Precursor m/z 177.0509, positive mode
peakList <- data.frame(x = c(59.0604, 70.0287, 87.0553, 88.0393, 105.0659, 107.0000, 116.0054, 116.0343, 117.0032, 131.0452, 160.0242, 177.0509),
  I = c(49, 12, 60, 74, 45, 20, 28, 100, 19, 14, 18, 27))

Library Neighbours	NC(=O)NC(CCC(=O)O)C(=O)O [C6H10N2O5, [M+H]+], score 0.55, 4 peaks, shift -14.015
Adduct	[M+H]+
Candidate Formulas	C11H6F2 (-0.8 ppm), C5H8N2O5 (+1.7 ppm), C6H12N2S2 (-3.2 ppm)
Formula	C5H8N2O5
Class	Carboxylic acids and derivatives / Amino acids, peptides, and analogues
Np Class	Amino acids and Peptides; Small peptides; Aminoacids
Name	Dencichin
Smiles	NC(CNC(=O)C(=O)O)C(=O)O
Main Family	Fabaceae
Instrument	Orbitrap ID-X
Collision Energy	NCE 15
